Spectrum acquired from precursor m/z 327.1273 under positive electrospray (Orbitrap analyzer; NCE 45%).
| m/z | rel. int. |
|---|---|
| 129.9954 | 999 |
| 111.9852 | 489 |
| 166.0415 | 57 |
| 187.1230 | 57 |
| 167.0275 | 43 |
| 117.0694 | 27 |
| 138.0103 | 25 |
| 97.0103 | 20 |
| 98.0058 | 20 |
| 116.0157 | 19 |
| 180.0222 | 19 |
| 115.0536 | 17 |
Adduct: [M+H]+
Which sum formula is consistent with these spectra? C17H18N4OS
Elucidated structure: c1cccc2c1nc(C(C)C)n2C1CN(C(=O)c2cscn2)C1
